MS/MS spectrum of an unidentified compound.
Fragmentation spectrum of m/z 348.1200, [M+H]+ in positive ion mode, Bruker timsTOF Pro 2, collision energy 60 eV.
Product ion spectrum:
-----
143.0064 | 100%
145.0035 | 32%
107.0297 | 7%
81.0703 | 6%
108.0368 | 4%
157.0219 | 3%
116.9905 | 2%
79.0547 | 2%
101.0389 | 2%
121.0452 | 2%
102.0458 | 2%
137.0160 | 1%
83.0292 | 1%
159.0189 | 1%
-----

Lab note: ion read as [M+H]+, so M = 348.1200 - 1.0073 = 347.1127 Da.
Mass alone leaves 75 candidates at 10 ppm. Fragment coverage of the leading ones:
C14H17ClF3N5 +0.8 ppm, 100%
C16H23ClFNO2S +1.5 ppm, 100%
C12H16F3N7S -3.7 ppm, 100%
No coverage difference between C16H23ClFNO2S and C14H17ClF3N5 was observed; formula = C16H23ClFNO2S (+1.5 ppm, RDBE 5).
Fragment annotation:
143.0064 C7H5ClF+, loss of C9H19NO2S
108.0368 C7H5F+, loss of C9H19ClNO2S
107.0297 C7H4F+, loss of C9H20ClNO2S
81.0703 C6H9+, loss of C10H15ClFNO2S
Cleavage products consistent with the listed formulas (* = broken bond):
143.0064 *C(*)c1ccc(Cl)cc1F
This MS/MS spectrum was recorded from CC(C)C(NCC1CCS(=O)(=O)CC1)c1ccc(Cl)cc1F, which has the formula C16H23ClFNO2S.
